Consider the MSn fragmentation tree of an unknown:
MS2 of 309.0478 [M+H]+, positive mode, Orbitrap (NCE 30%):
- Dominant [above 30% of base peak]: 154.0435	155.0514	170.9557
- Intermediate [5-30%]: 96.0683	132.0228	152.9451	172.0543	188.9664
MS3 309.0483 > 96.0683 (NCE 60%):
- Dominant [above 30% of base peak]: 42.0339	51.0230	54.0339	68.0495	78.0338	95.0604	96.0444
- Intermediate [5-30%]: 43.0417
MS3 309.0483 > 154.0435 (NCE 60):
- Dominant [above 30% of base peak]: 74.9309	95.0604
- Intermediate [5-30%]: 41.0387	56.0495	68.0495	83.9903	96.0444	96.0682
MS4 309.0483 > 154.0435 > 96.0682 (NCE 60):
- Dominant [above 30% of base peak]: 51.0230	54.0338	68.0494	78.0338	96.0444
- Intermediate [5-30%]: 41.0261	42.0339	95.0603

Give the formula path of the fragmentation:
C12H13N4O2S2+ -(C6H5NO2S)-> C6H8N3S+
FORMULA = C12H12N4O2S2
SMILES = C=CCn1c(CSc2ccccc2[N+](=O)[O-])n[nH]c1=S
